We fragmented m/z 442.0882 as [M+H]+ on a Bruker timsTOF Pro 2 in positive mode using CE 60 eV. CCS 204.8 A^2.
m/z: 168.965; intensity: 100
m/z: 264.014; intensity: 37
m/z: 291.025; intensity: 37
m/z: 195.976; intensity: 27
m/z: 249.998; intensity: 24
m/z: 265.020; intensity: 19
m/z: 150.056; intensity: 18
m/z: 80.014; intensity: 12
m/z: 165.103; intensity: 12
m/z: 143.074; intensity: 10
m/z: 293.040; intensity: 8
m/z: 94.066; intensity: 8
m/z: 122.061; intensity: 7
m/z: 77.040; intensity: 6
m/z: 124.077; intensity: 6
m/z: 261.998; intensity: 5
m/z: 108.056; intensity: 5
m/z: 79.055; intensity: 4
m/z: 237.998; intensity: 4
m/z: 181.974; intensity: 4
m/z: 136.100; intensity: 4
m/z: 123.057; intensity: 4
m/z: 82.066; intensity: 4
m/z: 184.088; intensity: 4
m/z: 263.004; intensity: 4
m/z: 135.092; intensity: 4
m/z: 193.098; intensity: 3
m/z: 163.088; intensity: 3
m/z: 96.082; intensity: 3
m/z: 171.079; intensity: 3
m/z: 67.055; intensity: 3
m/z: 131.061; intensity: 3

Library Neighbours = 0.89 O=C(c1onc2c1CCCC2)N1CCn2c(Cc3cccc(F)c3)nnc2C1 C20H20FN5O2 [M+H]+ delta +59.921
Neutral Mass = 441.0800
Formula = C20H20BrN5O2
Smiles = O=C(c1onc2c1CCCC2)N1CCn2c(Cc3cccc(Br)c3)nnc2C1
